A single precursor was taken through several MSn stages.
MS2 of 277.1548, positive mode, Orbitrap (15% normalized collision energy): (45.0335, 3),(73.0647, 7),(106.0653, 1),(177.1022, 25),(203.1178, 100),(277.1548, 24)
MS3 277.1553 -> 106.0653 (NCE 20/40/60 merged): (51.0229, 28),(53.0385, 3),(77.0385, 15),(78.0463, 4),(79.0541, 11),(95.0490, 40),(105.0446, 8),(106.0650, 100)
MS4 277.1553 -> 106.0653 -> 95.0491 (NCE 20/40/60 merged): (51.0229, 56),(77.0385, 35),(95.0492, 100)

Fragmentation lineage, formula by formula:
C15H21N2O3+ -(C8H13NO3)-> C7H8N+
Adduct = [M+H]+
Formula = C15H20N2O3
Smiles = CCOC(C)C(=O)NC1CCN(c2ccccc2)C1=O
